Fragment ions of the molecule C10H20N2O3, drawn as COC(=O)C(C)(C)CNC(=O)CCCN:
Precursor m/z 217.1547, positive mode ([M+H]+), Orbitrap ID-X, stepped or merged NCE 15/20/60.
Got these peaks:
strong (>30%): 200.1283 55.0541
medium (5-30%): 132.1020 140.1070 217.1552 59.0490 168.1021 73.0646 98.0598 72.0806 86.0599 69.0333
weak (<5%): 68.0493 100.0757 41.0385
